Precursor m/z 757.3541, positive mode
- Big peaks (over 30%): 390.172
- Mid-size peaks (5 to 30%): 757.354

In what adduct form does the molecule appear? [2M+Na]+. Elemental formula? C19H29NO4S. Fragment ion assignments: 390.172 C19H29NNaO4S+. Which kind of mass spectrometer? Bruker timsTOF Pro 2. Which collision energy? 20 eV. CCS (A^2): 275.9.
